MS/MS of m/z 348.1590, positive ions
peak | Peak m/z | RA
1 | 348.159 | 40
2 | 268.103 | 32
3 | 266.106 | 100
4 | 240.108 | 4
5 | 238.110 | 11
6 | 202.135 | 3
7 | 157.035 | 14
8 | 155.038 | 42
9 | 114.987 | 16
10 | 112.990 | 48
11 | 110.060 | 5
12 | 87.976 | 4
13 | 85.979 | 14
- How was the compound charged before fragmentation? [M+H]+
- Which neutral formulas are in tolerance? C17H22ClN5O (+1.3 ppm), C17H21F4NO2 (+2.5 ppm), C10H24F2N5O4P (-4.8 ppm), C12H22ClF4N5 (+5.0 ppm), C14H22FN3O6 (+7.1 ppm); 59 CHNOPSFCl formulas within 10 ppm
- Suggest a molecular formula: C17H22ClN5O
- Translate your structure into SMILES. Cc1cnn(CC2CCCN2C(=O)c2nc(C(C)C)ncc2Cl)c1
- Which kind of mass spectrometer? Bruker timsTOF Pro 2
- Collision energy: 20/40/60 eV combined
- Collision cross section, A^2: 185.4
